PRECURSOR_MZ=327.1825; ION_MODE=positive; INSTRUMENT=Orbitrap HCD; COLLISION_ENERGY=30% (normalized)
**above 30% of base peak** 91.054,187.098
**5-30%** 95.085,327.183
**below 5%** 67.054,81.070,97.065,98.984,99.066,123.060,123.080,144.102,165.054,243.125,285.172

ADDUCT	[M+H]+
FORMULA	C18H22N4O2
SMILES	CCn1c(NC(=O)CCC2CCOCC2)nc2cc(C#N)ccc21
